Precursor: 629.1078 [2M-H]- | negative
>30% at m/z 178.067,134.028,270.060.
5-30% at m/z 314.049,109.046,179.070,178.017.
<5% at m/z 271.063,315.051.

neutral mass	315.0577
formula	C13H14FNO5S
precursor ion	C26H27F2N2O10S2-
groups	carboxylic acid, amide, sulfone, benzene ring, aryl fluoride
smiles	O=C(O)C1CS(=O)(=O)CCN1C(=O)Cc1ccc(F)cc1
instrument	Bruker timsTOF Pro 2
collision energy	40 eV
ccs	250.7
